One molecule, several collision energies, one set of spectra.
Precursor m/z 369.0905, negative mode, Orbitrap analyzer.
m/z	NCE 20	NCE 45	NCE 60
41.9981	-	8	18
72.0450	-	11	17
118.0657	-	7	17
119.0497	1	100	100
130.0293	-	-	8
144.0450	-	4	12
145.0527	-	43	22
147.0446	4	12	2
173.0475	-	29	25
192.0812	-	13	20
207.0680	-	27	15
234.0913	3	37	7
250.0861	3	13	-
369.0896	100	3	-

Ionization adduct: [M-H]-. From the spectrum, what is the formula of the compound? C19H18N2O4S. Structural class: Benzene and substituted derivatives / Benzenesulfonamides. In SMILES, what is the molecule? CCC(=O)NS(=O)(=O)c1ccc(-c2c(-c3ccccc3)noc2C)cc1. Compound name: Parecoxib.
